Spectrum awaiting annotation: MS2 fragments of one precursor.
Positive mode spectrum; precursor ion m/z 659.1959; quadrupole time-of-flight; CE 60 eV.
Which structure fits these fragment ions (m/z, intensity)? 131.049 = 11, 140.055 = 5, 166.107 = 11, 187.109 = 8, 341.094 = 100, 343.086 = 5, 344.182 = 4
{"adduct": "[2M+Na]+", "precursor_ion": "C32H36N4NaO6S2+", "fragments": "131.049 C9H7O+", "formula": "C16H18N2O3S", "rdbe": "9", "smiles": "Cc1cnc(C(C)(C)NC(=O)c2ccc3c(c2)OCCO3)s1"}
